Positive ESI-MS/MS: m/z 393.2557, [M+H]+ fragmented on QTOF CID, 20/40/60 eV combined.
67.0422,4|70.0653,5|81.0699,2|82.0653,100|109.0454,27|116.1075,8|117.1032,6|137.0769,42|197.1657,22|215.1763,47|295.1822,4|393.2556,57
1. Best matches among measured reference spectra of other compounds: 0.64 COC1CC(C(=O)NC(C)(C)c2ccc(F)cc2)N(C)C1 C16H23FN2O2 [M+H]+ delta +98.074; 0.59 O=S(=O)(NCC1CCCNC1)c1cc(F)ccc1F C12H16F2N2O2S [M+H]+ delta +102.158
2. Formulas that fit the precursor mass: C23H37O3P (+1.0 ppm), C17H37ClN6S (-1.2 ppm), C22H33FN2O3 (+2.3 ppm), C20H41O3PS (-7.6 ppm), C21H41ClO2S (-8.0 ppm); 37 CHNOPSFCl formulas within 10 ppm
3. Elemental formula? C22H33FN2O3
4. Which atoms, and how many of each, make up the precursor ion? C22H34FN2O3+
5. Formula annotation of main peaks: 215.1763 C11H23N2O2+, 137.0769 C9H10F+, 82.0653 C5H8N+
6. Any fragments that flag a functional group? 109.0454 = fluorobenzyl; 70.0653 = pyrrolinium (proline/pyrrolidine immonium)
7. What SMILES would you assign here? CC(C)CCC(=O)NCC1(O)CCN(C(=O)CC(C)(C)c2ccc(F)cc2)C1
8. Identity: N-({1-[3-(4-fluorophenyl)-3-methylbutanoyl]-3-hydroxypyrrolidin-3-yl}methyl)-4-methylpentanamide
